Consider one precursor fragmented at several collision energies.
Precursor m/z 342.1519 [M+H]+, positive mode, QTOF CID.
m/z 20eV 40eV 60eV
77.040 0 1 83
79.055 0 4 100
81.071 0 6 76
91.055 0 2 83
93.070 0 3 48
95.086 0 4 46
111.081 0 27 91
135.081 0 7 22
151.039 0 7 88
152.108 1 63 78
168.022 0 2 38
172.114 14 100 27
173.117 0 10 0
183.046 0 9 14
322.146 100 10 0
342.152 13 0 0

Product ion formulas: 322.146 C17H21FNO4+, 183.046 C9H8FO3+, 152.108 C9H14NO+, 151.039 C8H7O3+, 111.081 C7H11O+, 95.086 C7H11+, 93.070 C7H9+, 81.071 C6H9+. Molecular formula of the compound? C17H21F2NO4. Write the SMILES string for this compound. C1N(C(=O)c2cccc(OC)c2OC(F)F)CCC12CCCOC2. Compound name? 2-[2-(difluoromethoxy)-3-methoxybenzoyl]-7-oxa-2-azaspiro[4.5]decane.
